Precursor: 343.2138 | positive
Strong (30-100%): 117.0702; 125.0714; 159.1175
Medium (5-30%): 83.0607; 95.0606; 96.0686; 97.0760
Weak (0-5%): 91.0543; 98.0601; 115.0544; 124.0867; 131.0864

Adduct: [M+H]+. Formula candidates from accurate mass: C19H26N4O2 (+2.8 ppm), C15H31FO7 (+3.3 ppm), C16H32F2O3S (+7.3 ppm), C17H25F3N4 (+9.9 ppm); 33 CHNOPSFCl formulas within 10 ppm. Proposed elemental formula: C19H26N4O2. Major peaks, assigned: 159.1175 C12H15+, 125.0714 C6H9N2O+, 117.0702 C9H9+, 96.0686 C5H8N2+, 83.0607 C4H7N2+. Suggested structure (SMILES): Cn1cc(C(CO)NC(=O)NC2CCC(C)(C)c3ccccc32)cn1. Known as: 1-(4,4-dimethyl-1,2,3,4-tetrahydronaphthalen-1-yl)-3-[2-hydroxy-1-(1-methyl-1H-pyrazol-4-yl)ethyl]urea. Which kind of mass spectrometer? Bruker timsTOF Pro 2. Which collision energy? 40 eV. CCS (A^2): 177.6.
